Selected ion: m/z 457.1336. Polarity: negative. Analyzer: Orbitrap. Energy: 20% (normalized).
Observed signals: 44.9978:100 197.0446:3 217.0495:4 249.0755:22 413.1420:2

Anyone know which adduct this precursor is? [M+HCOO]-
Formulas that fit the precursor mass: C10H27Cl2FN8O2S (+3.7 ppm), C19H24O10 (-3.8 ppm), C16H19ClF2N8O (+3.8 ppm); 100 CHNOPSFCl formulas within 5 ppm
From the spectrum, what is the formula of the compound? C19H24O10
Major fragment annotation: 249.0755 C13H13O5-; 217.0495 C12H9O4-; 44.9978 CHO2-
Molecule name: Cnidioside B methyl ester
SMILES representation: COC(=O)CCc1cc2ccoc2c(OC)c1OC1OC(CO)C(O)C(O)C1O
